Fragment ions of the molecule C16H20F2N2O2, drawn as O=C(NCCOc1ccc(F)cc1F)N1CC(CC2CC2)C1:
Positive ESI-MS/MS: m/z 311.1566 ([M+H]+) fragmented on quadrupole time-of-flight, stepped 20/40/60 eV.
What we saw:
| m/z | rel. int. |
|---|---|
| 67.055 | 3 |
| 77.039 | 4 |
| 81.071 | 3 |
| 91.055 | 5 |
| 93.071 | 12 |
| 95.086 | 60 |
| 99.056 | 8 |
| 112.113 | 6 |
| 138.092 | 12 |
| 181.135 | 12 |
| 311.157 | 100 |
CCS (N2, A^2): 175.8
